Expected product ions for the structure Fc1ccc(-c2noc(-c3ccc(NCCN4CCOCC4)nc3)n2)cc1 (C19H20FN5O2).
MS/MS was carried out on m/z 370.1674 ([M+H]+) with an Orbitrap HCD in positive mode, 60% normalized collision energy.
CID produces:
high (30-100%)	120.068
mid (5-30%)	95.060 [C5H7N2+] / 114.091 [C6H12NO+] / 119.060 [C7H7N2+] / 137.071 / 283.099 [C15H12FN4O+]
low (0-5%)	67.041 [C4H5N+] / 96.068
